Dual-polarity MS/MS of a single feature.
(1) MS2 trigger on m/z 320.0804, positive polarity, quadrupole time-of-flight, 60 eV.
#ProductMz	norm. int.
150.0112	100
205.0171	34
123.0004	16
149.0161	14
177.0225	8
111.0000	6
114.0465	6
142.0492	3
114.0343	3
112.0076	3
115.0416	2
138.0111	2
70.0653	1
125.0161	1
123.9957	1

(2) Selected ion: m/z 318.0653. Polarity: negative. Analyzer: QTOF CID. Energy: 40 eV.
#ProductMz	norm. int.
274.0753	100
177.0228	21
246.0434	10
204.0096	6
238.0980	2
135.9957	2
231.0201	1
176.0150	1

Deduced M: 319.0731 from 320.0804 as [M+H]+, 319.0726 from 318.0653 as [M-H]-.
FORMULA	C15H14ClN3O3
FRAGMENTS	from the [M-H]- precursor, 274.0753 C14H13ClN3O-; 246.0434 C12H9ClN3O-; 177.0228 C9H6ClN2-
SMILES	O=C(O)C1CCCN1C(=O)c1cc(-c2ccc(Cl)cc2)n[nH]1
NAME	(2R)-1-[3-(4-chlorophenyl)-1H-pyrazole-5-carbonyl]pyrrolidine-2-carboxylic acid
